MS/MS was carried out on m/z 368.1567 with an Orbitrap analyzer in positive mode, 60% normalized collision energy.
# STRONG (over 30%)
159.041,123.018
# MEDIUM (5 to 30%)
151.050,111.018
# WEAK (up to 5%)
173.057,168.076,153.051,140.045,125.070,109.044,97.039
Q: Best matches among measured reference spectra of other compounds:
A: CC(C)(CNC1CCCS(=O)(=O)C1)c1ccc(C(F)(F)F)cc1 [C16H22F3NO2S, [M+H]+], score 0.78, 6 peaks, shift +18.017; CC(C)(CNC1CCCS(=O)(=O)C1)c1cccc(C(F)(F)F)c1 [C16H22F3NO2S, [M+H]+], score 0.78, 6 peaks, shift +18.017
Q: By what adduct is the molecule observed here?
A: [M+H]+
Q: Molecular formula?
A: C18H20F3N3O2
Q: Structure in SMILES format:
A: CC(C)C(NC(=O)c1cnn2c1OCCC2)c1cccc(C(F)(F)F)c1
